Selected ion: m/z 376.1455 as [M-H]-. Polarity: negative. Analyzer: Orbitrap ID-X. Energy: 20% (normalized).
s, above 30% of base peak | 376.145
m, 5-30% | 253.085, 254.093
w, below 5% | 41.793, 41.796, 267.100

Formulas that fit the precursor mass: C14H30ClF2N3S2 (-2.6 ppm), C22H20FN3O2 (-3.1 ppm), C15H25F5NO2P (-4.1 ppm), C16H25ClF5NO (-4.5 ppm), C15H20FN9S (-4.9 ppm); 48 CHNOPSFCl formulas within 5 ppm
Chemical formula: C22H20FN3O2
Predicted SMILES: Cc1[nH]c2ccccc2c1C1=C(NCCc2ccc(F)cc2)C(=O)N(C)C1=O
Identified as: IM-12
